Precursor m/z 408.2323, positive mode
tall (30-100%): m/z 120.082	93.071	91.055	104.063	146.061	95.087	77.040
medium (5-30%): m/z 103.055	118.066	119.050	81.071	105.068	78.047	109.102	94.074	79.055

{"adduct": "[M+H]+", "neutral_mass": "407.2243", "candidate_formulas": "C21H33N3O3S (+1.9 ppm), C19H35F2N3S2 (+2.4 ppm), C18H35ClFN5S (-8.7 ppm), C15H31FN7O3P (+9.9 ppm); 59 CHNOPSFCl formulas within 10 ppm", "formula": "C21H33N3O3S", "fragments": "146.061 C9H8NO+, 120.082 C8H10N+, 104.063 C8H8+, 93.071 C7H9+, 91.055 C7H7+", "smiles": "CNS(=O)(=O)Cc1ccc(CNC(=O)NC2CCC3(CCCCC3)CC2)cc1", "name": "3-({4-[(methylsulfamoyl)methyl]phenyl}methyl)-1-{spiro[5.5]undecan-3-yl}urea", "instrument": "Bruker timsTOF Pro 2", "collision_energy": "60 eV", "ccs": "197.4"}
